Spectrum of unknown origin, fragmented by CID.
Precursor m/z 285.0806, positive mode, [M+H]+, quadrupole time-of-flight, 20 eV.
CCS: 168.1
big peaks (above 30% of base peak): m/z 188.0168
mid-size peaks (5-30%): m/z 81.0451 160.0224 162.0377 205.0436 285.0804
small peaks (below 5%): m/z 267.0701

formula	C14H12N4OS
smiles	O=C(NCc1cc[nH]n1)c1cnc(-c2ccccc2)s1
